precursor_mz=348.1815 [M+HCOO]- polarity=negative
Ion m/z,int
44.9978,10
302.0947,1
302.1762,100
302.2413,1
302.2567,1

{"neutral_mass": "303.1834", "formula": "C18H25NO3", "smiles": "CCCCC(=O)Nc1ccc(C(=O)OC2CCCCC2)cc1", "instrument": "Orbitrap ID-X", "collision_energy": "NCE 20%"}
